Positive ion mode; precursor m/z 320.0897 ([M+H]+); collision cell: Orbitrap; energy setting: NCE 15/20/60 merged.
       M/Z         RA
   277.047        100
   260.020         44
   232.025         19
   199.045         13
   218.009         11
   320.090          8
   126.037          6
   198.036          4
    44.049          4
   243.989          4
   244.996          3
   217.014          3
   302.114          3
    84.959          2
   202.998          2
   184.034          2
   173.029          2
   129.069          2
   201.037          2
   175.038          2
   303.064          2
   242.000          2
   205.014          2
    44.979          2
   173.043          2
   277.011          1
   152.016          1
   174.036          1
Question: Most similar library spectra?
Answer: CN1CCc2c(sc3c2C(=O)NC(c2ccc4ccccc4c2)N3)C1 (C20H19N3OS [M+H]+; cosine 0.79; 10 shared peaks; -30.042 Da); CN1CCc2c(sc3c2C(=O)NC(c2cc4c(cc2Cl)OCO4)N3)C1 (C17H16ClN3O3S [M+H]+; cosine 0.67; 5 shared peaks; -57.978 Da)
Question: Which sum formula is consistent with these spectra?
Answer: C15H17N3OS2
Question: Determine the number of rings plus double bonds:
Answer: 9
Question: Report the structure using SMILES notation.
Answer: Cc1ccsc1C1NC(=O)c2c(sc3c2CCN(C)C3)N1
